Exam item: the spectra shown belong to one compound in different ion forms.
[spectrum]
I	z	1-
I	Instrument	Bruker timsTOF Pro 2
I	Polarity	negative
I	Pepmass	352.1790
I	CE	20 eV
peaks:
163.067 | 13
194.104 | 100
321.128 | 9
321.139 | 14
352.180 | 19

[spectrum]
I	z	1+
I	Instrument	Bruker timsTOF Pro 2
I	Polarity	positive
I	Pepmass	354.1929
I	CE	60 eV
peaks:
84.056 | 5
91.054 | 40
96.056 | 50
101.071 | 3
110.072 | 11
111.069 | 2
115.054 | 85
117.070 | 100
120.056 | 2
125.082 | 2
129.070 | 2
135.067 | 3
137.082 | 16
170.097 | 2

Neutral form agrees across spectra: 353.1863 from 352.1790 as [M-H]-, 353.1856 from 354.1929 as [M+H]+.
1. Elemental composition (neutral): C19H23N5O2
2. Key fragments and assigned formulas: from the [M-H]- precursor, 321.139 C18H17N4O2-, 321.128 C17H15N5O2-, 163.067 C9H9NO2-
3. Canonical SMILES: CNC(=O)C1Cn2c(C)nnc2CN1C(=O)CCC=Cc1ccccc1
4. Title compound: N,3-dimethyl-7-(5-phenylpent-4-enoyl)-5H,6H,7H,8H-[1,2,4]triazolo[4,3-a]pyrazine-6-carboxamide
